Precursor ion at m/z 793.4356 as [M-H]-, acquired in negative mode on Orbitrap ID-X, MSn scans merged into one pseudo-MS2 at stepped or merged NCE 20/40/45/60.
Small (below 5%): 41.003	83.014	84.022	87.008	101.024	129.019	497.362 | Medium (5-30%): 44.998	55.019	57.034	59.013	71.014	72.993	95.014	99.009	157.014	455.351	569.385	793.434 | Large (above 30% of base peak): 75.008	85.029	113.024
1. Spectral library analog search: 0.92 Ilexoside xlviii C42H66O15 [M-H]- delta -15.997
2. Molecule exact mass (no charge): 794.4453
3. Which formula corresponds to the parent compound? C42H66O14
4. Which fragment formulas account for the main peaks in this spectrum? 113.024 C5H5O3-; 85.029 C4H5O2-; 75.008 C2H3O3-; 57.034 C3H5O-; 55.019 C3H3O-
5. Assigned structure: CC1(C)CCC2(C(=O)OC3OC(CO)C(O)C(O)C3O)CCC3(C)C(=CCC4C5(C)CCC(OC6OC(C(=O)O)C(O)C(O)C6O)C(C)(C)C5CCC43C)C2C1
6. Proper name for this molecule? Wedelin
7. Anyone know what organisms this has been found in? Panax japonicus, Chenopodium quinoa and 4 more
